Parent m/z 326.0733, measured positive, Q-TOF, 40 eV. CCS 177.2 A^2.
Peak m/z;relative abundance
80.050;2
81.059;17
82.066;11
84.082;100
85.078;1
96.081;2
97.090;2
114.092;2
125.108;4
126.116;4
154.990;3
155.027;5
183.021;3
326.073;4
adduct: [M+H]+
precursor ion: C14H17ClN3O2S+
fragments: 126.116 C7H14N2+, 125.108 C7H13N2+, 84.082 C5H10N+, 82.066 C5H8N+, 81.059 C5H7N+
formula: C14H16ClN3O2S
rdbe: 8
name: 2-chloro-4-{octahydropyrrolo[1,2-a]pyrazine-2-sulfonyl}benzonitrile
smiles: N1(S(=O)(=O)c2ccc(C#N)c(Cl)c2)CCN2CCCC2C1
